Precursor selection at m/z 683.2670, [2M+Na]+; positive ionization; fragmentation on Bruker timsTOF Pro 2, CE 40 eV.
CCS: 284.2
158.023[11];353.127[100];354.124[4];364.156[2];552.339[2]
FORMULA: C18H19FN2O3
RDBE: 10
GROUPS: carboxylic acid, tertiary amine, benzene ring, pyridine, piperidine, aryl fluoride
SMILES: n1cccc(C(=O)O)c1CN1CCC(Oc2ccc(F)cc2)CC1
